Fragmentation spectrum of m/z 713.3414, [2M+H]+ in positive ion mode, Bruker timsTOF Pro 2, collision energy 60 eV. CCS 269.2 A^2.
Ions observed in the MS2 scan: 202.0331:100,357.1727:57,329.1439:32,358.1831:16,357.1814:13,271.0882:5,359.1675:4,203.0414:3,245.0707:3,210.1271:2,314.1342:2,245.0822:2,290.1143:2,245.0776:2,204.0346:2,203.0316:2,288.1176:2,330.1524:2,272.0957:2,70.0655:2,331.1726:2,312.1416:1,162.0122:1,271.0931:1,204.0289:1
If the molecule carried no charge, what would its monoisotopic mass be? 356.1671. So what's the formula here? C19H24N4OS. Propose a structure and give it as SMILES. Cc1nc(-c2cccc(C(=O)N3CCN(C4CCNC4)CC3)c2)cs1.
